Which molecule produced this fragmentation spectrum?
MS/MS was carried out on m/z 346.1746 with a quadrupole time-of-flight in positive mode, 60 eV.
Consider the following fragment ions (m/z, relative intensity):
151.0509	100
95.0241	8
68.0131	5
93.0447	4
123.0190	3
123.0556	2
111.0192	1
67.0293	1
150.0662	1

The [M+H]+ assignment implies a neutral mass of 346.1746 - 1.0073 = 345.1673 Da.
Accurate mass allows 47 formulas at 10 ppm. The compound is C16H22F3N3O2 (+2.6 ppm, 6 rings plus double bonds).
Annotated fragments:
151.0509 C7H7N2O2+, loss of C9H16F3N
95.0241 C4H3N2O+, loss of C12H20F3NO
93.0447 C5H5N2+, loss of C11H18F3NO2
The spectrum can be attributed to N-cyclohexyl-N-(3,3,3-trifluoropropyl)-5H,6H,7H-pyrazolo[3,2-b][1,3]oxazine-2-carboxamide, C16H22F3N3O2, O=C(c1cc2n(n1)CCCO2)N(CCC(F)(F)F)C1CCCCC1.
